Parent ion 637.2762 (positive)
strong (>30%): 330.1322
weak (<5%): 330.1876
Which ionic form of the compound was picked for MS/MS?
[2M+Na]+
Molecular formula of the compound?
C16H21NO5
Which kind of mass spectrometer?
Bruker timsTOF Pro 2
Energy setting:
40 eV
CCS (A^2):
230.1
